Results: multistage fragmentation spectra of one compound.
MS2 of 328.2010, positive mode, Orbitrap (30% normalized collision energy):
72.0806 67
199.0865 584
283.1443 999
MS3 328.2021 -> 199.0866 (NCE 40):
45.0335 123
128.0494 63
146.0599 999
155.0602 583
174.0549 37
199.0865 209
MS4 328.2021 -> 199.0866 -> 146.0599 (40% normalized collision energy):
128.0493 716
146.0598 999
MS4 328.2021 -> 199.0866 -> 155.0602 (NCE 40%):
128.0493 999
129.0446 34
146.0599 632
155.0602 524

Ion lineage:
C19H26N3O2+ -(C7H15NO)-> C12H11N2O+ -(C3H3N)-> C9H8NO+
C19H26N3O2+ -(C7H15NO)-> C12H11N2O+ -(C2H4O)-> C10H7N2+
PRECURSOR_TYPE: [M+H]+
What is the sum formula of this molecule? C19H25N3O2
Structure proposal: CN(C)CCN(C(=O)c1ccc2ccccc2n1)C1CCOCC1
